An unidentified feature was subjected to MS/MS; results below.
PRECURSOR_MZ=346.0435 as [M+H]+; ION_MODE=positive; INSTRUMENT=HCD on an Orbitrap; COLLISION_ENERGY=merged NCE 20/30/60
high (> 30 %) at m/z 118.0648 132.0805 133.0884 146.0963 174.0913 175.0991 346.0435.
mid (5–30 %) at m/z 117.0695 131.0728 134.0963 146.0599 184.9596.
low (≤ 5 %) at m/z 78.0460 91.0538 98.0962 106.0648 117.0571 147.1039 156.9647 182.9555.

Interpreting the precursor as [M+H]+ gives M = 346.0435 - 1.0073, i.e. 345.0362 Da.
The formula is C17H16BrNO2 (-0.6 ppm, RDBE 10).
Interpretation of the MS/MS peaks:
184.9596 C7H6BrO+, loss of C10H11NO
175.0991 C11H13NO+, loss of C6H4BrO
174.0913 C11H12NO+, loss of C6H5BrO
146.0963 C10H12N+, loss of C7H5BrO2
146.0599 C9H8NO+, loss of C8H9BrO
134.0963 C9H12N+, loss of C8H5BrO2
133.0884 C9H11N+, loss of C8H6BrO2
132.0805 C9H10N+, loss of C8H7BrO2
118.0648 C8H8N+, loss of C9H9BrO2
Assign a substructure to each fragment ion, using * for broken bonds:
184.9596 *COc1ccc(Br)cc1
175.0991 *CC(=O)N1CCCc2ccccc21
174.0913 *CC(=O)N1CCCc2ccccc21
134.0963 *N1CCCc2ccccc21
Conclusion: 1-[(4-bromophenoxy)acetyl]-1,2,3,4-tetrahydroquinoline, C17H16BrNO2, O=C(COc1ccc(Br)cc1)N1CCCc2ccccc21.
